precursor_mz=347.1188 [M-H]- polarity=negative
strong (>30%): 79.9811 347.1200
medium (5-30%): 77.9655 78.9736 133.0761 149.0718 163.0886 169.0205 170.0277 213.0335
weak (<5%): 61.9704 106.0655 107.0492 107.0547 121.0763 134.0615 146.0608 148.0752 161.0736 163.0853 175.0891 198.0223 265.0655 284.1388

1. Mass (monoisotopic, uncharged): 348.1256
2. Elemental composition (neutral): C16H20N4O3S
3. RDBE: 9
4. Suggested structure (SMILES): C1CC(c2cnn(C)c2)N(C(=O)c2ccc(C)c(S(N)(=O)=O)c2)C1
5. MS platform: Bruker timsTOF Pro 2
6. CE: 40 eV
7. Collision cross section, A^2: 176.6
